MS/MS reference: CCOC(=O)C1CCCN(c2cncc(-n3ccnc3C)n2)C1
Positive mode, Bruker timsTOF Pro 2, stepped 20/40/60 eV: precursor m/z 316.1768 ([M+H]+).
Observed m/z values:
<pre>
(84.0811,63)
(112.0759,47)
(160.0870,38)
(188.0896,40)
(214.1092,33)
(242.1403,69)
(288.1460,305)
(316.1774,1000)
</pre>
